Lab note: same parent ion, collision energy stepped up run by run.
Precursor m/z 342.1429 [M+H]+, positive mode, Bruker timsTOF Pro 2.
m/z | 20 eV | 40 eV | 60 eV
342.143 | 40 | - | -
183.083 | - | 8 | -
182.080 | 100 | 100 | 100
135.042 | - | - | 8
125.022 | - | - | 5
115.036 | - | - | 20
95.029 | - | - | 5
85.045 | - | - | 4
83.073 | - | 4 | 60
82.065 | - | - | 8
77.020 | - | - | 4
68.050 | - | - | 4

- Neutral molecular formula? C16H18F3N3O2
- Structure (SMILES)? N#Cc1ccc(NC(=O)CCN2CCCC2C(O)C(F)(F)F)cc1
